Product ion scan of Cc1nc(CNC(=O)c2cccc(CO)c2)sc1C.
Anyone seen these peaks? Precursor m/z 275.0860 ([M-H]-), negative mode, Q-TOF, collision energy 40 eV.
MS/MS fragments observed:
78.035|318, 81.975|84, 86.015|36 [C7H2-], 107.050|40 [C7H7O-], 112.023|999 [C5H6NS-], 119.039|55 [C7H5NO-], 120.047|124 [C7H6NO-], 132.047|48 [C8H6NO-]
